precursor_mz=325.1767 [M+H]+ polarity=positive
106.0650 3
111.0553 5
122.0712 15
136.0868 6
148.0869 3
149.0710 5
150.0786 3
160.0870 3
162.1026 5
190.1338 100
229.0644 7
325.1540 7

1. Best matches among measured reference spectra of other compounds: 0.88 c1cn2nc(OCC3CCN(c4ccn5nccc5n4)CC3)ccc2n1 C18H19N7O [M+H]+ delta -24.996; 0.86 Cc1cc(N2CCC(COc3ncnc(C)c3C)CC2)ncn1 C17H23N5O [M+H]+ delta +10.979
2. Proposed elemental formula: C17H20N6O
3. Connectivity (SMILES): Cc1cnc(N2CCC(COc3ccc4nccn4n3)CC2)nc1
4. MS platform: Orbitrap ID-X, MSn scans merged into one pseudo-MS2
5. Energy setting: stepped or merged NCE 20/30/40/60
